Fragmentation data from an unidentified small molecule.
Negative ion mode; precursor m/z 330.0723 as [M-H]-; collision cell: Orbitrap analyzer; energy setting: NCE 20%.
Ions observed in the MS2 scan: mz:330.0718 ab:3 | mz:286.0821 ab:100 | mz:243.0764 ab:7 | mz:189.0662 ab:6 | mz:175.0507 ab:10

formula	C15H13N3O6
smiles	O=C(O)CNc1cccc2c1C(=O)N(C1CCC(=O)NC1=O)C2=O
name	Thalidomide-NH-CH2-COOH
